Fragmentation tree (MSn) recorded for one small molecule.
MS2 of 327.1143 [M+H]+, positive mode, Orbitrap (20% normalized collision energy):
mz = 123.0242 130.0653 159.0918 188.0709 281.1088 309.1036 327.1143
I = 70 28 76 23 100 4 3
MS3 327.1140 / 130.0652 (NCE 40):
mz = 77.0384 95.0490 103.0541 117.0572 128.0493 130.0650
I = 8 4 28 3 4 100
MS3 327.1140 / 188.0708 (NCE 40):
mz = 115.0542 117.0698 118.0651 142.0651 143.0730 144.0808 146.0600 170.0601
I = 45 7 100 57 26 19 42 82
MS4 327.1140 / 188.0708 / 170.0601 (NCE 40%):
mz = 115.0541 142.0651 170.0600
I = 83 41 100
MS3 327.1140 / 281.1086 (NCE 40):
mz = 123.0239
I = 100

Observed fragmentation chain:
C18H16FN2O3+, minus C9H8FNO3 gives C9H8N+
C18H16FN2O3+, minus C7H6FNO gives C11H10NO2+, minus H2O gives C11H8NO+
C18H16FN2O3+, minus CH2O2 gives C17H14FN2O+
{"formula": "C18H15FN2O3", "smiles": "O=C(NC(Cc1c[nH]c2ccccc12)C(=O)O)c1ccc(F)cc1"}
